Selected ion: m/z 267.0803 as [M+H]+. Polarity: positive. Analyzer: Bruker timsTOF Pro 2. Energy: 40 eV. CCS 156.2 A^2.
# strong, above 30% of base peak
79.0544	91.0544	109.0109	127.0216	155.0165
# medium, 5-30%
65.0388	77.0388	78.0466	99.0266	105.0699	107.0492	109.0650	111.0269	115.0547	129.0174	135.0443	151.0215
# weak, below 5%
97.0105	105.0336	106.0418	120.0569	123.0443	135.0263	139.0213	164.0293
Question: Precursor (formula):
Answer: C12H15N2O3S+
Question: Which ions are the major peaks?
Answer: 155.0165 C7H7O2S+, 127.0216 C6H7OS+, 109.0650 C7H9O+, 109.0109 C6H5S+, 91.0544 C7H7+, 79.0544 C6H7+, 78.0466 C6H6+, 77.0388 C6H5+
Question: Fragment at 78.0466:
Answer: C6H6+
Question: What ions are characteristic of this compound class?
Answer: 77.0388 = phenyl
Question: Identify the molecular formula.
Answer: C12H14N2O3S
Question: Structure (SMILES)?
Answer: CCOc1ccc(C)cc1S(=O)(=O)n1ccnc1
